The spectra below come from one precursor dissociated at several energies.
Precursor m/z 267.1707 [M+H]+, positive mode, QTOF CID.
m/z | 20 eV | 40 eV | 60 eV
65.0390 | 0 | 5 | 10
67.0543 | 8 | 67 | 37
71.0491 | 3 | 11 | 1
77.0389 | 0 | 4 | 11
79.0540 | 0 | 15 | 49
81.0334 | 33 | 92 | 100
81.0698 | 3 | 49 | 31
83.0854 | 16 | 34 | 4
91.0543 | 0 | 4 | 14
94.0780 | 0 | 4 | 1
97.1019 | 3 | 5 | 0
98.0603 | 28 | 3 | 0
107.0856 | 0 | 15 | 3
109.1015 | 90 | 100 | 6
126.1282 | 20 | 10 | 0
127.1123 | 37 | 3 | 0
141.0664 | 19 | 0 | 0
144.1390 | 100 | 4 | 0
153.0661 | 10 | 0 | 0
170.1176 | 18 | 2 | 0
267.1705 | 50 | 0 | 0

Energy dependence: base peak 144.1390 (C8H18NO+) at low CE -> 81.0334 (C5H5O+) at high CE.
Product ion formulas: 170.1176 C9H16NO2+, 144.1390 C8H18NO+, 141.0664 C6H9N2O2+, 127.1123 C8H15O+, 126.1282 C8H16N+, 109.1015 C8H13+, 107.0856 C8H11+, 98.0603 C5H8NO+. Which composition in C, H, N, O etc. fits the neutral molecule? C14H22N2O3. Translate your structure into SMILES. CC(C)C1OCCC1CNC(=O)NCc1ccoc1.
